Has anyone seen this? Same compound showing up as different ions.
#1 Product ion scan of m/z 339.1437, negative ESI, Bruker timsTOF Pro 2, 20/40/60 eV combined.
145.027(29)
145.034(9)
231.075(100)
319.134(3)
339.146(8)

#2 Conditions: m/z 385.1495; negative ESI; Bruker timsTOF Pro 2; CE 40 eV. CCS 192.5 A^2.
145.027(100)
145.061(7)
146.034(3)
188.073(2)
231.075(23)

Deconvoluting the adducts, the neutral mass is 340.1510 from 339.1437 as [M-H]-, 340.1513 from 385.1495 as [M+HCOO]-.
Deduce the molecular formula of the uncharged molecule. C16H19F3N4O
Major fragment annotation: from the [M+HCOO]- precursor, 231.075 C10H10F3N2O-; 145.027 C7H4F3-
SMILES: CC(NC(=O)NCCc1ccnn1C)c1ccc(C(F)(F)F)cc1
